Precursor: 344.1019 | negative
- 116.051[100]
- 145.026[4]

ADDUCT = [M-H]-
NEUTRAL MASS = 345.1089
FORMULA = C18H14F3N3O
SMILES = O=C(NCc1cccc(C(F)(F)F)c1)c1ccccc1-n1cccn1
NAME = 2-(1H-pyrazol-1-yl)-N-{[3-(trifluoromethyl)phenyl]methyl}benzamide
INSTRUMENT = Bruker timsTOF Pro 2
COLLISION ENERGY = 60 eV
CCS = 177.5
